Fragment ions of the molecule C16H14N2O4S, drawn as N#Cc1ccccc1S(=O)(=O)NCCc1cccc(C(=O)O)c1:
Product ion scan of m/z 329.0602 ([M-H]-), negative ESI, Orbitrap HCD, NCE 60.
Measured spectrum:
**strong** 102.0344 [C7H4N-],118.0293,117.0453,64.9697 [HO2S-],63.9619 [O2S-],91.0547 [C7H7-],135.0445 [C8H7O2-]
**medium** 181.0070 [C7H5N2O2S-]
